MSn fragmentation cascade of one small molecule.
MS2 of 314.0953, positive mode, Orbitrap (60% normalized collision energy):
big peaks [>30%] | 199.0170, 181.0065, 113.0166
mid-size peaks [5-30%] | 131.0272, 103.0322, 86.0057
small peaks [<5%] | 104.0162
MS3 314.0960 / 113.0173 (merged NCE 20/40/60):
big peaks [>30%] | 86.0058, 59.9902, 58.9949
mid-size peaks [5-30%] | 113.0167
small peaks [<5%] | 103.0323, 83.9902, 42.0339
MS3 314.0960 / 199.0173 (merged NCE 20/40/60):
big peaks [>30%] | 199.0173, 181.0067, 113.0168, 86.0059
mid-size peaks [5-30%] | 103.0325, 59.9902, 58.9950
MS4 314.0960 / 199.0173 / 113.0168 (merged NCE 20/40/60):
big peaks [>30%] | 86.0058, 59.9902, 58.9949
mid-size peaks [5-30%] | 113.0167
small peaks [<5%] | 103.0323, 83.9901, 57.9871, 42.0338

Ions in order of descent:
C16H16N3O2S+, minus C12H11NO2 gives C4H5N2S+
1. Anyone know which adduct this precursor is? [M+H]+
2. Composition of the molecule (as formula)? C16H15N3O2S
3. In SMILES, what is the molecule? CC1Cc2ccccc2N1C(=O)c1cnc2n(c1=O)CCS2
